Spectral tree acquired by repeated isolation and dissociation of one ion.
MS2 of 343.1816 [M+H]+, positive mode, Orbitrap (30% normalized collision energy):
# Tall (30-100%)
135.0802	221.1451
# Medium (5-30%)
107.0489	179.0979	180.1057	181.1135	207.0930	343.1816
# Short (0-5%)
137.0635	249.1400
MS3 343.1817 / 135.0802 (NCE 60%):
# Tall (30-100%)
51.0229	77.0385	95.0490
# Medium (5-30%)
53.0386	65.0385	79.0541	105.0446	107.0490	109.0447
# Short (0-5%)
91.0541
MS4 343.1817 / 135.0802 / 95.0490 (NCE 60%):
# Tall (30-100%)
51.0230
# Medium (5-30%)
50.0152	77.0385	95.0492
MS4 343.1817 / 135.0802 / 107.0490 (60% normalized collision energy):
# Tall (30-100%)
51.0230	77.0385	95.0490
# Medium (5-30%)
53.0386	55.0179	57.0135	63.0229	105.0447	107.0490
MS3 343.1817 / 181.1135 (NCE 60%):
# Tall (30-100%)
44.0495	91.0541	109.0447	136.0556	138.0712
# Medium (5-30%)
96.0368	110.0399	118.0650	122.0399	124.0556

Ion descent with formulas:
C20H24FN2O2+, minus C11H13FN2O gives C9H11O+, minus C3H4 gives C6H7O+
C20H24FN2O2+, minus C11H13FN2O gives C9H11O+, minus C2H4 gives C7H7O+
C20H24FN2O2+, minus C10H10O2 gives C10H14FN2+
formula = C20H23FN2O2
smiles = CCC(Oc1ccccc1)C(=O)N1CCN(c2ccc(F)cc2)CC1
name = 1-(4-fluorophenyl)-4-(2-phenoxybutanoyl)piperazine
